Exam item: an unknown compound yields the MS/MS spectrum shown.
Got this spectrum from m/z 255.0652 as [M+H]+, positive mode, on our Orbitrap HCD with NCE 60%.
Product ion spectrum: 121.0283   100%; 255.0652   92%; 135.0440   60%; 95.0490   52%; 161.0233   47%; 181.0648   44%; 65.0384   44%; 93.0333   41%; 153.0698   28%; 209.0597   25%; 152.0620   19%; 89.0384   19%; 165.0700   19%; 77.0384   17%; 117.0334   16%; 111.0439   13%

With [M+H]+ as the ion type, we get M = 255.0652 - 1.0073 = 254.0579.
The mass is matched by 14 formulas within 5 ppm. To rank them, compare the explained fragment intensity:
C15H10O4 +0.1 ppm, 100%
C6H12FN4O4P -0.4 ppm, 100%
C9H11N4O3P +4.1 ppm, 95%
C10H11ClN4O2 +3.4 ppm, 83%
Result: C15H10O4 (+0.1 ppm, RDBE 11). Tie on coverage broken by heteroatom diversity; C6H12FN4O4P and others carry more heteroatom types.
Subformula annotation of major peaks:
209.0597 C14H9O2+, loss of CH2O2
117.0334 C8H5O+, loss of C7H6O3
111.0439 C6H7O2+, loss of C9H4O2
95.0490 C6H7O+, loss of C9H4O3
93.0333 C6H5O+, loss of C9H6O3
77.0384 C6H5+, loss of C9H6O4; phenyl
65.0384 C5H5+, loss of C10H6O4
Result: 3',4'-Dihydroxyflavone | C15H10O4 | O=c1cc(-c2ccc(O)c(O)c2)oc2ccccc12
What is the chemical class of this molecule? Phenylpropanoids and polyketides / Flavonoids
